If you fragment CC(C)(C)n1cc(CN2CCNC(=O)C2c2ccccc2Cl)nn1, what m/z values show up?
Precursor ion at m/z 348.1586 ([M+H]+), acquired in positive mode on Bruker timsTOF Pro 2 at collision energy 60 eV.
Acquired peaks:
- >30%: 125.016 [C7H6Cl+], 140.027 [C7H7ClN+], 147.092 [C9H11N2+], 166.043 [C9H9ClN+], 175.087 [C10H11N2O+]
- 5-30%: 82.041 [C3H4N3+], 83.061 [C4H7N2+], 94.066, 103.055, 130.066 [C9H8N+], 131.074 [C9H9N+], 138.012 [C7H5ClN+], 138.996, 139.032, 193.053 [C10H10ClN2+], 195.069 [C10H12ClN2+]
Ion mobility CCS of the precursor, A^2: 183.1
